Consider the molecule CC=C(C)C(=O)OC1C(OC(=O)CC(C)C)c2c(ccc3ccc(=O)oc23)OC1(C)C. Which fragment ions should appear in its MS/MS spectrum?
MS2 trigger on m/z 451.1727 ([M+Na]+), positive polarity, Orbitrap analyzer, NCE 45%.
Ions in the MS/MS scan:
	83.0487 = 100 = C5H7O+
	55.0539 = 56 = C4H7+
	227.0705 = 38 = C14H11O3+
	215.0708 = 4 = C13H11O3+
